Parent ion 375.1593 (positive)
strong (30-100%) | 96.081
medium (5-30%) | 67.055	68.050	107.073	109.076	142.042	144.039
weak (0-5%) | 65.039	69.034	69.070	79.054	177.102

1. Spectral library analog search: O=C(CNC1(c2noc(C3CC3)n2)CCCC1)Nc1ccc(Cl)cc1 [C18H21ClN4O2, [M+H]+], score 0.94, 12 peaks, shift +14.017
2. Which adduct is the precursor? [M+H]+
3. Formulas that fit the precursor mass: C19H23ClN4O2 (+2.9 ppm), C9H21ClF2N10O2 (+3.9 ppm), C19H31ClOS2 (+4.1 ppm), C17H19FN6O3 (+4.7 ppm); 99 CHNOPSFCl formulas within 10 ppm
4. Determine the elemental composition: C19H23ClN4O2
5. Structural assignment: Cc1ccc(NC(=O)CNC2(c3noc(C4CC4)n3)CCCC2)cc1Cl
6. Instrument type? Bruker timsTOF Pro 2
7. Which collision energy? 60 eV
8. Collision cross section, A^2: 191.3
